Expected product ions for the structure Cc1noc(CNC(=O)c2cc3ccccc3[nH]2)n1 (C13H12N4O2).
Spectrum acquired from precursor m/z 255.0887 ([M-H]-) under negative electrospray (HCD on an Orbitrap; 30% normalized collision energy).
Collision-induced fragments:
ABUNDANT (over 30%): 171.0567 [C10H7N2O-], 41.9983 [CNO-]
LESS ABUNDANT (5 to 30%): 116.0508 [C8H6N-], 159.0566 [C9H7N2O-], 141.0460 [C9H5N2-], 144.0457 [C9H6NO-]
LOW ABUNDANCE (up to 5%): 97.0044
